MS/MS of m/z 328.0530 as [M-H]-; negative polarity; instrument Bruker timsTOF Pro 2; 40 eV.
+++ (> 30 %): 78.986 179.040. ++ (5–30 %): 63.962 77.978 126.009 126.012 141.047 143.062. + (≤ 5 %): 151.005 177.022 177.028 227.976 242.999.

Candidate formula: C13H16ClN3O3S. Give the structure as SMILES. CC(C)NC(=O)CS(=O)(=O)Cc1cn2cc(Cl)ccc2n1. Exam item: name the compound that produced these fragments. 2-({6-chloroimidazo[1,2-a]pyridin-2-yl}methanesulfonyl)-N-(propan-2-yl)acetamide.
